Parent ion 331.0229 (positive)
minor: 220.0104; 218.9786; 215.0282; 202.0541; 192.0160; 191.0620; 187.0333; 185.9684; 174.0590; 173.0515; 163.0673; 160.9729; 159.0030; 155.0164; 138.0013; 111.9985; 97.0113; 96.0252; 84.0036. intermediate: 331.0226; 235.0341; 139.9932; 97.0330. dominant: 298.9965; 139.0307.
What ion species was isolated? [M+H]+
Which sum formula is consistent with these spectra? C12H11FN2O4S2
Can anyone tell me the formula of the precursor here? C12H12FN2O4S2+
Determine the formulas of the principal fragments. 298.9965 C11H8FN2O3S2+; 218.9786 C7H7O4S2+; 159.0030 C5H4FN2OS+; 139.9932 C6H4O2S+
From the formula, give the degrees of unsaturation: 8
Top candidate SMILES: COC(=O)c1scc(C)c1S(=O)(=O)Nc1ccncc1F
Which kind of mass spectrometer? Bruker timsTOF Pro 2
CE: 20/40/60 eV combined
Collision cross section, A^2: 170.4
